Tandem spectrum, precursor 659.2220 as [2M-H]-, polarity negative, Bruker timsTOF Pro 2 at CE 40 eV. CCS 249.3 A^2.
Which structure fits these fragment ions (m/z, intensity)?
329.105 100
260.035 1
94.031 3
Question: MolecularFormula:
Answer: C18H19ClN2O2
Question: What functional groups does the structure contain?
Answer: amide, benzene ring, pyridine, aryl chloride
Question: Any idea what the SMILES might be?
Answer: c1ccc(C(NC(=O)c2cccc(=O)[nH]2)C2CCCC2)cc1Cl
